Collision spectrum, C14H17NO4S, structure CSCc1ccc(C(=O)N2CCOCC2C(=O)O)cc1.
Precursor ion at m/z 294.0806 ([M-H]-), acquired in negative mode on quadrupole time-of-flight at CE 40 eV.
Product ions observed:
|Peak m/z|height|Ion|
|---|---|---|
|122.0204|4|C7H6S-|
|137.0422|100|C8H9S-|
|137.0471|18||
|181.0336|29||
|181.0432|4||
Ion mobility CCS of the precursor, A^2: 173.9
